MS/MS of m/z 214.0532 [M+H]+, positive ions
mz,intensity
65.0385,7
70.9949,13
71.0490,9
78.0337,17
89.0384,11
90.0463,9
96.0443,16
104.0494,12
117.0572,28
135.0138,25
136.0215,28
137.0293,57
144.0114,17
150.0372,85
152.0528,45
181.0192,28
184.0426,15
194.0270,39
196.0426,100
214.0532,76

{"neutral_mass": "213.0460", "formula": "C9H11NO3S", "rdbe": "5", "smiles": "Cc1nc(C2CCCO2)sc1C(=O)O", "instrument": "Orbitrap ID-X, MSn scans merged into one pseudo-MS2", "collision_energy": "stepped or merged NCE 20/30/40/45/60"}
